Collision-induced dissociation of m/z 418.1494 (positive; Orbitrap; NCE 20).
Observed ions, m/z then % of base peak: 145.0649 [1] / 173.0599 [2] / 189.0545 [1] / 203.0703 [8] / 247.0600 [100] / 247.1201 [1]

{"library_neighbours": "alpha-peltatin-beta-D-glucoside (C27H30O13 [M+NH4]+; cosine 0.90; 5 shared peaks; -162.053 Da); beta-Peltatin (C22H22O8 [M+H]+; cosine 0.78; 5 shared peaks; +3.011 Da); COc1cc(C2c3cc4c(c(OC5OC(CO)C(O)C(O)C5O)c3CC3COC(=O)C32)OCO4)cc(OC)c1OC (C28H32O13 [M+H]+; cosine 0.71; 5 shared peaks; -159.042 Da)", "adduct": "[M+NH4]+", "neutral_mass": "400.1158", "candidate_formulas": "C21H20O8 (-0.6 ppm), C16H20F4O7 (+2.6 ppm), C16H29ClO5S2 (+2.7 ppm), C14H22F6O4S (+3.2 ppm), C14H18ClFN8O3 (-4.7 ppm); 96 CHNOPSFCl formulas within 5 ppm", "formula": "C21H20O8", "class": "Lignans, neolignans and related compounds > Lignan lactones", "np_class": "Shikimates and Phenylpropanoids; Lignans; Arylnaphthalene and aryltetralin lignans", "name": "4-hydroxy-9-(4-hydroxy-3,5-dimethoxy-phenyl)-5a,6,8a,9-tetrahydro-5H-isobenzofuro[6,5-f][1,3]benzodioxol-8-one", "smiles": "COc1cc(C2c3cc4c(c(O)c3CC3COC(=O)C32)OCO4)cc(OC)c1O", "reported_from": "Podophyllum peltatum, Sinopodophyllum hexandrum, Linum flavum, Linum capitatum and others"}
